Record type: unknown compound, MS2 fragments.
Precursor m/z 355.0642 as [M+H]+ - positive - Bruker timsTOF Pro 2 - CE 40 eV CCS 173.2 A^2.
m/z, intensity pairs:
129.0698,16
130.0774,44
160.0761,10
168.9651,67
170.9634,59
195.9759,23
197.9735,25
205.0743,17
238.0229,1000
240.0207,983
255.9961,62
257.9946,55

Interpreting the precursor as [M+H]+ gives M = 355.0642 - 1.0073, i.e. 354.0569 Da.
The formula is C15H19BrN2O3 (-2.8 ppm, RDBE 7).
Working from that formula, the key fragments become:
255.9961 C10H11BrNO2+, loss of C5H9NO
238.0229 C11H13BrN+, loss of C4H7NO3
168.9651 C7H6Br+, loss of C8H14N2O3
Which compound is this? 2-[2-(3-bromophenyl)-N-methyl-2-(pyrrolidin-1-yl)acetamido]acetic acid, C15H19BrN2O3, SMILES CN(CC(=O)O)C(=O)C(c1cccc(Br)c1)N1CCCC1.
